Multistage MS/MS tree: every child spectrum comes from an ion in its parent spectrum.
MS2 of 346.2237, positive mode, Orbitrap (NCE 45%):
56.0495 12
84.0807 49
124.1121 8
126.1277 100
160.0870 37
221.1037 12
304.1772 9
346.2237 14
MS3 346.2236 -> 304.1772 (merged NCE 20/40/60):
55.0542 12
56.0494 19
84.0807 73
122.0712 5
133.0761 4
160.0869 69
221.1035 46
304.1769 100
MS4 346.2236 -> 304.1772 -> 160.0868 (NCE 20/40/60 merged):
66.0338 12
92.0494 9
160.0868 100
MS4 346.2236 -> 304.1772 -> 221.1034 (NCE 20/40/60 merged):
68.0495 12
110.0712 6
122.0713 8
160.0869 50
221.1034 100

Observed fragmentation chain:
C18H28N5O2+ -(C3H6)-> C15H22N5O2+ -(C6H12N2O2)-> C9H10N3+
C18H28N5O2+ -(C3H6)-> C15H22N5O2+ -(C5H9N)-> C10H13N4O2+
ADDUCT: [M+H]+
FORMULA: C18H27N5O2
SMILES: Cc1cc(N2CC3OC(=O)N(C4CCN(C(C)C)CC4)C3C2)ncn1
